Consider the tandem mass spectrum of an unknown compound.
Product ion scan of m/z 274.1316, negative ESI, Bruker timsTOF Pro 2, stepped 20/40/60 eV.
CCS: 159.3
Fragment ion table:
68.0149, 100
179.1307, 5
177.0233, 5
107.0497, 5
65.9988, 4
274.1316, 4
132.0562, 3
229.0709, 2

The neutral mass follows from [M-H]- as 274.1316 + 1.0073 = 275.1389 Da.
Accurate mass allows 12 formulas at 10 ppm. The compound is C13H17N5O2 (+2.4 ppm, 8 rings plus double bonds).
Candidate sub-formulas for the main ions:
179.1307 C9H15N4-, loss of C4HNO2
132.0562 C7H6N3-, loss of C6H10N2O2
68.0149 C3H2NO-, loss of C10H14N4O
65.9988 C3NO-, loss of C10H16N4O
Possible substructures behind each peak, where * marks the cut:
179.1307 *N1CCN(CC)C(c2ncc[nH]2)C1
68.0149 *c1ccon1
65.9988 *c1ccon1
Matched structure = 1-ethyl-2-(1H-imidazol-2-yl)-4-(1,2-oxazole-3-carbonyl)piperazine, C13H17N5O2, N1(CC)CCN(C(=O)c2ccon2)CC1c1ncc[nH]1
